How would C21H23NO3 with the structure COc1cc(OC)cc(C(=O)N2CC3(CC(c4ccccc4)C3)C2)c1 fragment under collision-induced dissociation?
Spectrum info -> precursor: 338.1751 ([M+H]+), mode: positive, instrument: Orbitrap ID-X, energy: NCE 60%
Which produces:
Product m/z: 155.070,122.036,165.054,91.054,129.069,125.059,137.059,95.049
relative abundance: 100,88,78,47,42,24,23,19
